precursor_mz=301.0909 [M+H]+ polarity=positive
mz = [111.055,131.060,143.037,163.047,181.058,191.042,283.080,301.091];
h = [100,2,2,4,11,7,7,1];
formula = C12H11F3N4O2
smiles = O=C(Cc1ccn(CC(F)(F)F)n1)Nc1ncccc1O
instrument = Orbitrap ID-X
collision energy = NCE 30
